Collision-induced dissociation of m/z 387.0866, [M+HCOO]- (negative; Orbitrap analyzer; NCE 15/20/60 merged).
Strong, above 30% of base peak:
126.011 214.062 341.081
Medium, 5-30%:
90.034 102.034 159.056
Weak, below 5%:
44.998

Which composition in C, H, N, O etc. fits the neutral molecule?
C17H15ClN4O2
Which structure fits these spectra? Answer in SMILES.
Cn1nc(CNC(=O)Nc2ccccc2Cl)c2ccccc2c1=O
